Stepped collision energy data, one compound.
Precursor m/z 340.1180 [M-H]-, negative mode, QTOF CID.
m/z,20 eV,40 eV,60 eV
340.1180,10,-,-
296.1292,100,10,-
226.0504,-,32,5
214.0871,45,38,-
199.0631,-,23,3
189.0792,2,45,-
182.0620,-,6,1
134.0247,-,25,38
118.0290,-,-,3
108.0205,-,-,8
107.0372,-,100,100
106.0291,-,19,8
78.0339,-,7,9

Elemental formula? C19H19NO5. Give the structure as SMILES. COc1ccccc1Oc1ccc(NC(=O)C2(C(=O)O)CC2C)cc1.
